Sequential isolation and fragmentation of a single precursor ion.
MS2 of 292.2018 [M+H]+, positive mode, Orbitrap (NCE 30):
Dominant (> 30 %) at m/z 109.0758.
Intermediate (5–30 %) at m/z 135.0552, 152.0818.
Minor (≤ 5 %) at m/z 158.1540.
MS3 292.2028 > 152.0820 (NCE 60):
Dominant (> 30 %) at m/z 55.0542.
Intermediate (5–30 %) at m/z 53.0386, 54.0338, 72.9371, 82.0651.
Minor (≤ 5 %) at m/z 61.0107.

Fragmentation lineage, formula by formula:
C16H26N3O2+ -(C9H16O)-> C7H10N3O+
1. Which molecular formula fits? C16H25N3O2
2. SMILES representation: Cc1cnccc1NC(=O)NC(C)(CO)C1CCCCC1
